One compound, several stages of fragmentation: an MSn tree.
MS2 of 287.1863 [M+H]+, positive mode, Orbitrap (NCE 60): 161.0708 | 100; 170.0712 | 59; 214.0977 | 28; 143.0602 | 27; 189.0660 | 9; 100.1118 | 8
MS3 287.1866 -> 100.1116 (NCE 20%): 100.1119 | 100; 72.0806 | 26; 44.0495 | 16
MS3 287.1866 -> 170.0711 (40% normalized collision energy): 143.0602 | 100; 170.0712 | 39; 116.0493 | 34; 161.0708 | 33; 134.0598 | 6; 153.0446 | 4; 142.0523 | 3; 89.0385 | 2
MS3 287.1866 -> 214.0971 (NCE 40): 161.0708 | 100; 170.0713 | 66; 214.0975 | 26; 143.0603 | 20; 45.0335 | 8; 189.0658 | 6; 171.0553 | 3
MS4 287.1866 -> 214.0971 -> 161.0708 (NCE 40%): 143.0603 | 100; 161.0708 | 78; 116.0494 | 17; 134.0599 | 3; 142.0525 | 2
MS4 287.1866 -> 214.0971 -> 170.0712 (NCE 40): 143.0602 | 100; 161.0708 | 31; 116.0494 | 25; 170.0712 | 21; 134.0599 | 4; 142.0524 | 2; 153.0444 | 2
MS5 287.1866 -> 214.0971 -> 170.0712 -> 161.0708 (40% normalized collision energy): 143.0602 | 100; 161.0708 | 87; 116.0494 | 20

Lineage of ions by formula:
C16H23N4O+ -(C10H9N3O)-> C6H14N+
C16H23N4O+ -(C6H15NO)-> C10H8N3+
C16H23N4O+ -(C4H11N)-> C12H12N3O+ -(C3H3N)-> C9H9N2O+
C16H23N4O+ -(C4H11N)-> C12H12N3O+ -(C2H4O)-> C10H8N3+
FORMULA: C16H22N4O
SMILES: CCN(CC)CCNC(=O)c1ccc2cc(N)ccc2n1
